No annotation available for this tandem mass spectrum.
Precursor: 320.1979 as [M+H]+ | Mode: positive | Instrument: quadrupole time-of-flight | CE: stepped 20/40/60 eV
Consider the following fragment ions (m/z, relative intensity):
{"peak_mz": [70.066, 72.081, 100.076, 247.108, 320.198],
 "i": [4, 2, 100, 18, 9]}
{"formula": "C17H25N3O3", "groups": "amide, tertiary amine, benzene ring, morpholine", "smiles": "CC(C)CNC(=O)c1ccccc1NC(=O)CN1CCOCC1", "name": "N-(2-methylpropyl)-2-[2-(morpholin-4-yl)acetamido]benzamide"}
